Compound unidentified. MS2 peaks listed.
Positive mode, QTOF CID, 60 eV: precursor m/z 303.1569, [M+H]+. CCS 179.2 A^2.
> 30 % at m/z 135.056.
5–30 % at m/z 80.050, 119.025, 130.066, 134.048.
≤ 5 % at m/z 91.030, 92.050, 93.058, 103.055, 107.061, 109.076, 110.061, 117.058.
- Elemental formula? C14H18N6O2
- Top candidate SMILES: COC1CN(C(=O)Nc2ccnc(C)c2)CC1c1c[nH]nn1
- Library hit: rac-(3R,4R)-3-methoxy-N-(2-methylpyridin-4-yl)-4-(1H-1,2,3-triazol-4-yl)pyrrolidine-1-carboxamide
